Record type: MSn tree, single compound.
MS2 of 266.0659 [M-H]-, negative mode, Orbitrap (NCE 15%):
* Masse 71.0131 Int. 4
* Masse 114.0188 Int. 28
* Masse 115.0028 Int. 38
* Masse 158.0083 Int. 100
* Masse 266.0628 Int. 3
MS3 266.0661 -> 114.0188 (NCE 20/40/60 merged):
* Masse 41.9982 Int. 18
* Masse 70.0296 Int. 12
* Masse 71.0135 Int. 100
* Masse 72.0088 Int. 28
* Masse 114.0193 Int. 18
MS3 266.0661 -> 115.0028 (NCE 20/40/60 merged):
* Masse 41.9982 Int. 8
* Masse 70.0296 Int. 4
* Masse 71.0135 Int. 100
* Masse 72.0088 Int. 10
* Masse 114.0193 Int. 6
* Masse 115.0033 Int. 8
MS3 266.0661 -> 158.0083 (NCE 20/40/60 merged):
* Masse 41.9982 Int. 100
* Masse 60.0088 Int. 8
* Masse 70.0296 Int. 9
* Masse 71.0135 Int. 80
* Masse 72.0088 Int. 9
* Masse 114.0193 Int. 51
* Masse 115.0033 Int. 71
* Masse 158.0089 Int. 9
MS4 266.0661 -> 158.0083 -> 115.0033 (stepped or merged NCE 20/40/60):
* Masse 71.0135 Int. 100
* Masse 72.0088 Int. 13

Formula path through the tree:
C12H12NO6- -(C8H8O3)-> C4H4NO3-
C12H12NO6- -(C8H9NO2)-> C4H3O4-
C12H12NO6- -(C7H8O)-> C5H4NO5- -(CHNO)-> C4H3O4-
FORMULA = C12H13NO6
CLASS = Organic acids and derivatives > Carboxylic acids and derivatives > Amino acids, peptides, and analogues
SMILES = c1(COC(=O)NC(CC(=O)O)C(=O)O)ccccc1
